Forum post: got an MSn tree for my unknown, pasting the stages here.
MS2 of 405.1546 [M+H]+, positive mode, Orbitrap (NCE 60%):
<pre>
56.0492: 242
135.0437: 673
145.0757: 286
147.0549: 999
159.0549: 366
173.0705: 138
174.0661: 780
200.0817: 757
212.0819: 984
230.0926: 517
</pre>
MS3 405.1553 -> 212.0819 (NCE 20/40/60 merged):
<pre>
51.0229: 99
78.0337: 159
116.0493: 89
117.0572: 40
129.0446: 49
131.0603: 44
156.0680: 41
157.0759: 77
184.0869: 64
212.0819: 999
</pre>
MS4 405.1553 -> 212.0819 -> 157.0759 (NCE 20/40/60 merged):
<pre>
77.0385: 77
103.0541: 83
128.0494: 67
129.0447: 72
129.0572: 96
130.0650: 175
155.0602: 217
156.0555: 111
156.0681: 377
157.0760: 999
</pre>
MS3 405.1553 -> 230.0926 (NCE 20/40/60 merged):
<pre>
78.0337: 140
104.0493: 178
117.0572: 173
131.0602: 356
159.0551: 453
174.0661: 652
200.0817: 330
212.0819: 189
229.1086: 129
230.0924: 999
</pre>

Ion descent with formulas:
C22H21N4O4+ -(C10H11NO3)-> C12H10N3O+ -(C2HNO)-> C10H9N2+
Provide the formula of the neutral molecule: C22H20N4O4
SMILES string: O=C(CC1COc2ccccc2O1)N1CC(n2nc(-c3ccncc3)ccc2=O)C1
